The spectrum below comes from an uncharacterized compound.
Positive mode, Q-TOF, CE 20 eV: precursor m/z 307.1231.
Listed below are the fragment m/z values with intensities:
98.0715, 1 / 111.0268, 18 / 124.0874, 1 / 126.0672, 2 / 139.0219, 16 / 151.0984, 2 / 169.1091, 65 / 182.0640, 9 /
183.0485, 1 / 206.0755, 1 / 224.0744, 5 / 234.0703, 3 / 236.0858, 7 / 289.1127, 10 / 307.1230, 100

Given [M+H]+, one obtains M = 307.1231 - 1.0073 = 306.1158 Da.
formula_candidates=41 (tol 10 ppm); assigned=C14H18N4O2S; error=+2.5 ppm; rdbe=8
Product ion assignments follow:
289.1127 C14H17N4OS+, loss of water (H2O)
224.0744 C11H14NO2S+, loss of C3H5N3
182.0640 C9H12NOS+, loss of C5H7N3O
169.1091 C7H13N4O+, loss of C7H6OS
139.0219 C7H7OS+, loss of C7H12N4O
111.0268 C6H7S+, loss of C8H12N4O2
Annotated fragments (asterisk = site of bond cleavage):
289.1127 *CCN(CC(*)c1nc(C)n[nH]1)C(=O)C(C)c1cccs1
224.0744 *C1CN(C(=O)C(C)c2cccs2)CCO1
169.1091 *N1CCOC(c2nc(C)n[nH]2)C1
139.0219 *C(=O)C(C)c1cccs1
The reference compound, Cc1n[nH]c(C2CN(C(=O)C(C)c3cccs3)CCO2)n1, has the formula C14H18N4O2S.
